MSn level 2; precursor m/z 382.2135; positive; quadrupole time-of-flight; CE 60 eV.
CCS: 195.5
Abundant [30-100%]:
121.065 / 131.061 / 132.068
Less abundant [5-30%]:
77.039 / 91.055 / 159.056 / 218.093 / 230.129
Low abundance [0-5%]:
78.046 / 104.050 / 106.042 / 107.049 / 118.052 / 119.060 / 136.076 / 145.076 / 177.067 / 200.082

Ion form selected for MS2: [M+H]+
Neutral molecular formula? C22H27N3O3
Output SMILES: COc1ccc(CN(C(=O)Cc2c[nH]c3ncccc23)C(CO)C(C)C)cc1
Name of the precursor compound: N-[(2S)-1-hydroxy-3-methylbutan-2-yl]-N-[(4-methoxyphenyl)methyl]-2-{1H-pyrrolo[2,3-b]pyridin-3-yl}acetamide
